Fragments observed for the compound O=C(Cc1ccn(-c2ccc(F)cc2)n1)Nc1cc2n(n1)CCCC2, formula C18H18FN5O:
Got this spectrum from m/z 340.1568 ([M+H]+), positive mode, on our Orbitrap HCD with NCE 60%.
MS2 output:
<productMz>203.0614 175.0665 148.0554 138.1023 135.0476 121.0758 114.0659 96.0553</productMz>
<intensity>0.03 0.42 0.10 1.00 0.05 0.03 0.03 0.15</intensity>
<ion>"C11H8FN2O+" "C10H8FN2+" "" "C7H12N3+" "" "C7H9N2+" "" "C4H6N3+"</ion>
